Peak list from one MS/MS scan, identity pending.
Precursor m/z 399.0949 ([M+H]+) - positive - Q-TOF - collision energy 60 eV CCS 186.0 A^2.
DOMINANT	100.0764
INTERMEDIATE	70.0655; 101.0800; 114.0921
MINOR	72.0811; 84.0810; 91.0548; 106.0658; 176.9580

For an [M+H]+ ion, the uncharged species has mass 399.0949 - 1.0073 = 398.0876 Da.
Mass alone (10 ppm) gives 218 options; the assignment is C18H20ClFN2O3S, error +2.3 ppm, RDBE 9.
Main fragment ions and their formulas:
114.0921 C6H12NO+, loss of C12H9ClFNO2S
100.0764 C5H10NO+, loss of C13H11ClFNO2S; methylene-morpholinium
70.0655 C4H8N+, loss of C14H13ClFNO3S
Bond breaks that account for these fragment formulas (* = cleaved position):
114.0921 *CCN1CCOCC1
100.0764 *CN1CCOCC1
Best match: O=S(=O)(c1ccc(F)c(Cl)c1)N(CCN1CCOCC1)c1ccccc1 [C18H20ClFN2O3S]
